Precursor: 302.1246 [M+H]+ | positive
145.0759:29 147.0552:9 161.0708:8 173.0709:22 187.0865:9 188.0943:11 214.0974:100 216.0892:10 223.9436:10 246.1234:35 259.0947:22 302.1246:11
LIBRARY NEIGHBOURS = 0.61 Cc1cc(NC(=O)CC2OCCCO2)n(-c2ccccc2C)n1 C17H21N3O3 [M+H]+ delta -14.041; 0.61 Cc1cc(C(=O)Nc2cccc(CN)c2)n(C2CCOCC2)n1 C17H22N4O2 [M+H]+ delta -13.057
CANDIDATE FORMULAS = C14H15N5O3 (-0.6 ppm), C14H23NO2S2 (+1.0 ppm), C9H16ClN9O (+2.3 ppm), C7H21ClN7O2P (-3.2 ppm); 17 CHNOPSFCl formulas within 5 ppm
FORMULA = C14H15N5O3
GROUPS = amide; methoxy; benzene ring
SMILES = COCCNC(=O)c1nnn2c1c(=O)[nH]c1cc(C)ccc12
NAME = N-(2-METHOXYETHYL)-7-METHYL-4-OXO-4H,5H-[1,2,3]TRIAZOLO[1,5-A]QUINOXALINE-3-CARBOXAMIDE
INSTRUMENT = Orbitrap ID-X, MSn scans merged into one pseudo-MS2
COLLISION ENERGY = merged NCE 20/30/40/60
